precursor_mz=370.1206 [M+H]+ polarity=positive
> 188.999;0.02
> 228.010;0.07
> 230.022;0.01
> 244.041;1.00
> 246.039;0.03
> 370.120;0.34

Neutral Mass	369.1123
Formula	C16H21Cl2N5O
Smiles	CC(C)(C)c1nc(CN2CCN(c3ncc(Cl)cc3Cl)CC2)no1
Name	1-[(5-tert-butyl-1,2,4-oxadiazol-3-yl)methyl]-4-(3,5-dichloropyridin-2-yl)piperazine
Instrument	Bruker timsTOF Pro 2
Collision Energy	20 eV
Ccs	189.8
